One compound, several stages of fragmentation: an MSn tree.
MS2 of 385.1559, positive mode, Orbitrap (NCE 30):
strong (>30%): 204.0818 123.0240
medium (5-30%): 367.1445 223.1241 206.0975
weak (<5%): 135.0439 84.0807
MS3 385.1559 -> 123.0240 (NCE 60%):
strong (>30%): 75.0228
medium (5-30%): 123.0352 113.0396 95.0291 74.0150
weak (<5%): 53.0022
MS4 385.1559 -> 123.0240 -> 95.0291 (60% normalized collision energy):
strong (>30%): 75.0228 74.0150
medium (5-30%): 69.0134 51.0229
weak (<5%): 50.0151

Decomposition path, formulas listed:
C21H22FN2O4+ -(C14H18N2O3)-> C7H4FO+ -(CO)-> C6H4F+
1. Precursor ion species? [M+H]+
2. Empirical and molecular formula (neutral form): C21H21FN2O4
3. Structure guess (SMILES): O=C(Cc1cccc(C(=O)O)c1)NC1CCN(C(=O)c2ccccc2F)CC1
